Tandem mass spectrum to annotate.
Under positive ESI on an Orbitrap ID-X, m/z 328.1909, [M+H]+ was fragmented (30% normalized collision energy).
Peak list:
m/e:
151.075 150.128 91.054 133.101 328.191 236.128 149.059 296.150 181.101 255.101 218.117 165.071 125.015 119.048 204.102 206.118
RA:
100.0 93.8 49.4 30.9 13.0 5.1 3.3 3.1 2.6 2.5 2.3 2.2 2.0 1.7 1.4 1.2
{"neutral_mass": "327.1834", "precursor_ion": "C20H26NO3+", "fragments": "151.075 C9H11O2+, 150.128 C10H16N+, 91.054 C7H7+", "diagnostic_ions": "91.054 = benzyl/tropylium", "formula": "C20H25NO3", "rdbe": "9", "groups": "amide, methoxy, benzene ring", "smiles": "COc1ccc(CC(=O)NCCCCc2ccccc2)cc1OC"}
